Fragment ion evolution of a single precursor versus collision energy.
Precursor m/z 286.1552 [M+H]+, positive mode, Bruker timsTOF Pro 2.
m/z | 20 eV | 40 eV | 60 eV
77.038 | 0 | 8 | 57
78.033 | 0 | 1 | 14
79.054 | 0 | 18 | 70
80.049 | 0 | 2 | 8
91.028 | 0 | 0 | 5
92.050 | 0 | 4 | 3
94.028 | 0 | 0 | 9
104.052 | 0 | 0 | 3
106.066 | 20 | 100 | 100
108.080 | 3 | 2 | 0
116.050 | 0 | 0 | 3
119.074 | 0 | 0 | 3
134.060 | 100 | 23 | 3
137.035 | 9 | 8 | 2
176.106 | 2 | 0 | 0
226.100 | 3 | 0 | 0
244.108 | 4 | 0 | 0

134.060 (C8H8NO+) rules the low-energy spectrum, and 106.066 (C7H8N+) rules the high-energy one.
1. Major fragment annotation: 134.060 C8H8NO+; 106.066 C7H8N+; 78.033 C5H4N+; 77.038 C6H5+
2. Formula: C16H19N3O2
3. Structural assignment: CC(C)Oc1ncccc1NC(=O)c1cccn1C1CC1
4. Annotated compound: 1-cyclopropyl-N-[2-(propan-2-yloxy)pyridin-3-yl]-1H-pyrrole-2-carboxamide
